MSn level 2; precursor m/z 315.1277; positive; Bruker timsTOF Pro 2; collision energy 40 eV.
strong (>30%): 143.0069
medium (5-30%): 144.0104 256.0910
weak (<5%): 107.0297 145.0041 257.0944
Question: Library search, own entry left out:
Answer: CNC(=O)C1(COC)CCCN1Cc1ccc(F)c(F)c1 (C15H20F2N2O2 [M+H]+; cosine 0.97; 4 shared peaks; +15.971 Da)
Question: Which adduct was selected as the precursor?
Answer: [M+H]+
Question: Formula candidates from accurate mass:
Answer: C12H23FO6S (+1.5 ppm), C15H20ClFN2O2 (+2.2 ppm), C10H18ClF3N6 (-9.3 ppm), C16H23FOS2 (+9.5 ppm); 44 CHNOPSFCl formulas within 10 ppm
Question: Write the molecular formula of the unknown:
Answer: C15H20ClFN2O2
Question: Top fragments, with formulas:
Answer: 256.0910 C13H16ClFNO+; 143.0069 C7H5ClF+
Question: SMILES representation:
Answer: CNC(=O)C1(COC)CCCN1Cc1ccc(F)c(Cl)c1
